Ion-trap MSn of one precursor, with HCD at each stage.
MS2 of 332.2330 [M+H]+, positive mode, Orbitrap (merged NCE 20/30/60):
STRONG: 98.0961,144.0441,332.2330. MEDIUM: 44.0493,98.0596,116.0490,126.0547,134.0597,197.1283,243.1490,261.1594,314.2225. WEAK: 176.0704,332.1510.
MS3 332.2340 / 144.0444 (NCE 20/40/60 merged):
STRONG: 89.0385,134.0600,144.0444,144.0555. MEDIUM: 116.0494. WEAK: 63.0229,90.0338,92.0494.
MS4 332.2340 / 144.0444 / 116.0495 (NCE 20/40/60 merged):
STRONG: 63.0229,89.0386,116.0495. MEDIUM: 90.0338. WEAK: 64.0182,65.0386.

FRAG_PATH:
C19H30N3O2+, minus C10H24N2O gives C9H6NO+, minus CO gives C8H6N+
{"formula": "C19H29N3O2", "smiles": "CC(C)c1ccc(NC(=O)CCC(=O)NCCN2CCCC2)cc1"}
